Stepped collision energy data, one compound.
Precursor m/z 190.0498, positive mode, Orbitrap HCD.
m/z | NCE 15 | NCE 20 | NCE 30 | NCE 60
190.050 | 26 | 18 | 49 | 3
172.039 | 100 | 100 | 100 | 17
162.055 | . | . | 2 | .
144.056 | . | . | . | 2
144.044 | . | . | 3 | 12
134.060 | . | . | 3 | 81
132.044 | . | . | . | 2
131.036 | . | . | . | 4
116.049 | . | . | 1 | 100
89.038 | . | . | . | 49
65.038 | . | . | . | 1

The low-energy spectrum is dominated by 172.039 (C10H6NO2+), the high-energy spectrum by 116.049 (C8H6N+).
{"adduct": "[M+H]+", "formula": "C10H7NO3", "smiles": "O=C(O)c1ccc2cccnc2c1O"}
